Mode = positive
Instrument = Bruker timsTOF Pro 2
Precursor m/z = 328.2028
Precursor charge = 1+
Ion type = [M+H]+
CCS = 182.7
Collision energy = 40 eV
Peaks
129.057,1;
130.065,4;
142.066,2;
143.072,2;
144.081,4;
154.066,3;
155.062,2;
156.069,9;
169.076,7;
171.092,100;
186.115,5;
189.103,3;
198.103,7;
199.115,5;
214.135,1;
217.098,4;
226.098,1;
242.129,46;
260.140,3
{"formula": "C19H25N3O2", "fragments": "260.140 C14H18N3O2+, 242.129 C14H16N3O+, 198.103 C12H12N3+, 186.115 C12H14N2+, 171.092 C11H11N2+, 169.076 C11H9N2+, 156.069 C10H8N2+, 130.065 C9H8N+", "rdbe": "9", "smiles": "CCC1(C)COCCN1C(=O)c1cc(N(C)C)c2ccccc2n1"}
